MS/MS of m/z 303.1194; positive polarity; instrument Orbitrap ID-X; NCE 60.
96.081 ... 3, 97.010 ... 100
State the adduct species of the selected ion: [M+H]+. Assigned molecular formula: C13H22N2O2S2. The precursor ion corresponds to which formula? C13H23N2O2S2+. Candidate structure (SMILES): CCS(=O)(=O)NCC1CCN(Cc2ccsc2)CC1.
